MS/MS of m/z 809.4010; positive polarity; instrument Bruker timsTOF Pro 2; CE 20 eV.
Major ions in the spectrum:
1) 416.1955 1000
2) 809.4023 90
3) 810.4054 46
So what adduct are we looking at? [2M+Na]+
exact_mass_neutral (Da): 393.2052
Top-ranked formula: C23H27N3O3
